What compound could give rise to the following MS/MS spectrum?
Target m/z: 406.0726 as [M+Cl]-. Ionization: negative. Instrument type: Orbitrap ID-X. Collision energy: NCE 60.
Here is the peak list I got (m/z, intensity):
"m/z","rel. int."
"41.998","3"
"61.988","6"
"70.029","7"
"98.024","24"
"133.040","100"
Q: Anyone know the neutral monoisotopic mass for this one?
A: 371.1037
Q: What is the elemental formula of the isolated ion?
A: C19H18Cl2N3O3-
Q: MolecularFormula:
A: C19H18ClN3O3
Q: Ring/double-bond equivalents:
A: 12
Q: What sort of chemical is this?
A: Organoheterocyclic compounds > Benzisoxazoles
Q: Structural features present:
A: amide, benzene ring, aryl chloride
Q: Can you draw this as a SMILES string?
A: O=C(CCC(=O)Nc1noc2ccccc12)NCCc1ccc(Cl)cc1
Q: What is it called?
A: N-(1,2-BENZOXAZOL-3-YL)-N'-[2-(4-CHLOROPHENYL)ETHYL]BUTANEDIAMIDE
